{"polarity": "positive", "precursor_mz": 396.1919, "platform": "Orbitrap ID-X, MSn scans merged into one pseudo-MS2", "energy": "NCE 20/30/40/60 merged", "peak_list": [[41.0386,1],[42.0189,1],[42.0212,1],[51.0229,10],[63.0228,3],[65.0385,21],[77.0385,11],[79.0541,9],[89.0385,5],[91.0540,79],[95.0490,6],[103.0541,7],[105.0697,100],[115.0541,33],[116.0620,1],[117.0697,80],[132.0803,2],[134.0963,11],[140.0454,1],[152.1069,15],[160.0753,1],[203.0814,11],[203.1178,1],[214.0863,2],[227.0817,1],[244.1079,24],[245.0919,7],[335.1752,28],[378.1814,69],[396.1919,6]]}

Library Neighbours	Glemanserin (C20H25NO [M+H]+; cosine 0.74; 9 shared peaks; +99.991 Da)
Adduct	[M+H]+
Neutral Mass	395.1845
Formula	C22H25N3O4
Fragments	378.1814 C22H24N3O3+; 335.1752 C21H23N2O2+; 244.1079 C13H14N3O2+; 152.1069 C9H14NO+; 117.0697 C9H9+; 115.0541 C9H7+; 105.0697 C8H9+; 91.0540 C7H7+
Neutral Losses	H2O (water) to 378.1814
Rdbe	12
Class	Organoheterocyclic compounds / Azolidines
Groups	amide; imide; alcohol; urea; benzene ring
Smiles	O=C(CC1NC(=O)N(CCc2ccccc2)C1=O)NC(CO)Cc1ccccc1
